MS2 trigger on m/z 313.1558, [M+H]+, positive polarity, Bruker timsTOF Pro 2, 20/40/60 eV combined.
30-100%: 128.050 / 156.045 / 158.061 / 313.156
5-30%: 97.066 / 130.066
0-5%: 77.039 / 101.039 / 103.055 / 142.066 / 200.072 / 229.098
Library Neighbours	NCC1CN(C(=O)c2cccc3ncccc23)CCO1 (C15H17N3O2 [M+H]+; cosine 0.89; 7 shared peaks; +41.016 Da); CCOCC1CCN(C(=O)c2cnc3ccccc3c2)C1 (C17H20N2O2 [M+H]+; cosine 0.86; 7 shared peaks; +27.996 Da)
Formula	C18H20N2O3
Fragments	158.061 C10H8NO+; 156.045 C10H6NO+; 130.066 C9H8N+; 128.050 C9H6N+; 97.066 C6H9O+
Rdbe	10
Smiles	O=C(c1cnc2ccccc2c1)N1CCOC2(CCCOC2)C1
Name	4-(quinoline-3-carbonyl)-1,8-dioxa-4-azaspiro[5.5]undecane
